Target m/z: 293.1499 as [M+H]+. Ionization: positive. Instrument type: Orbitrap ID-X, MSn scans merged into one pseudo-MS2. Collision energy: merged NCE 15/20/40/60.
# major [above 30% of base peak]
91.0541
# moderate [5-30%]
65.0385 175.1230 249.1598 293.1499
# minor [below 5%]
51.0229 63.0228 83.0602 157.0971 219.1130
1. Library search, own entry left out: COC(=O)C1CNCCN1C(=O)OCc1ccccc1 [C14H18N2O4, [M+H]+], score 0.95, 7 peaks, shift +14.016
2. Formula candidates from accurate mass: C15H26ClFS (-0.5 ppm), C15H20N2O4 (+1.1 ppm), C12H21FN2O5 (-2.8 ppm), C8H17F5N6 (-3.0 ppm), C18H19F3 (-4.3 ppm); 11 CHNOPSFCl formulas within 5 ppm
3. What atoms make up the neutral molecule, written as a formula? C15H20N2O4
4. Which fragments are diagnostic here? 91.0541 = benzyl/tropylium
5. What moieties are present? ester; secondary amine; carbamate; benzene ring; piperazine
6. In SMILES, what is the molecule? CCOC(=O)C1CNCCN1C(=O)OCc1ccccc1
